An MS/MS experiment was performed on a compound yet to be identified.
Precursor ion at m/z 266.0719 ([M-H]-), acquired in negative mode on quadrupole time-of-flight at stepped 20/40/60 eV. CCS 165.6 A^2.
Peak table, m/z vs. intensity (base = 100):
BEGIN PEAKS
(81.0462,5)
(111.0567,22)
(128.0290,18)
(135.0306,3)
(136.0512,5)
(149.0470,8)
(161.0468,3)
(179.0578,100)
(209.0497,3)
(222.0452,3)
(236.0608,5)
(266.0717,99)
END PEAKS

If [M-H]- is correct, the neutral compound is 266.0719 + 1.0073 = 267.0792 Da.
There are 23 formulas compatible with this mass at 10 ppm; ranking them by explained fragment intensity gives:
C10H13N5O2S +0.7 ppm, 100%
C8H15FN3O4P +2.8 ppm, 100%
C12H14ClN3O2 +6.4 ppm, 100%
C11H14N3O3P +7.1 ppm, 100%
C10H10FN5O3 +9.0 ppm, 100%
C10H13N5O2S and C12H14ClN3O2 explain the fragments about equally well. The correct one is C10H13N5O2S (+0.7 ppm, RDBE 7).
Sub-formulas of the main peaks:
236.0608 C9H10N5OS-, loss of formaldehyde (CH2O)
136.0512 C6H6N3O-, loss of C4H6N2OS
128.0290 C4H6N3S-, loss of C6H6N2O2
111.0567 C5H7N2O-, loss of C5H5N3OS
81.0462 C4H5N2-, loss of C6H7N3O2S
The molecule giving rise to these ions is c1(NC(=O)c2cnn(CCO)c2)nnc(CC)s1 (C10H13N5O2S).
